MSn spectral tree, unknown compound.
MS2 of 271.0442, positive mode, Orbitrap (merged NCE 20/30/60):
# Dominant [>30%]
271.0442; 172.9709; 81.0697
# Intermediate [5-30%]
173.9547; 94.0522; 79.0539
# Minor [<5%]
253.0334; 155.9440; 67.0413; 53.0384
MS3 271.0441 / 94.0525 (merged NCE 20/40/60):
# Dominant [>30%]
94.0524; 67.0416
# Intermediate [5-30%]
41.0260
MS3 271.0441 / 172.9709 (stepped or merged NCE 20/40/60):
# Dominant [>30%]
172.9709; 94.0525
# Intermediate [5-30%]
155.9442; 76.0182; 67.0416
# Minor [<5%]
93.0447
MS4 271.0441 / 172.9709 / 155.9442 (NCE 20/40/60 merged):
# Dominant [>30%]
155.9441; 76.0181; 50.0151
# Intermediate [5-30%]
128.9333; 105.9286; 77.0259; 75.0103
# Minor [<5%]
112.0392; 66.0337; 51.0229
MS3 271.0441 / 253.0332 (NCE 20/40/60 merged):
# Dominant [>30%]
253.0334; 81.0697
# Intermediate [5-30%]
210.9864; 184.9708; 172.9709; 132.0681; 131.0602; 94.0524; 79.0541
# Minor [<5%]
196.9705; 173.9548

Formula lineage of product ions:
C11H16BrN2O+, minus C6H10BrO gives C5H6N2+
C11H16BrN2O+, minus C6H10O gives C5H6BrN2+, minus H3N gives C5H3BrN+
C11H16BrN2O+, minus H2O gives C11H14BrN2+
ADDUCT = [M+H]+
FORMULA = C11H15BrN2O
SMILES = OC1CCC(Nc2ccc(Br)cn2)CC1
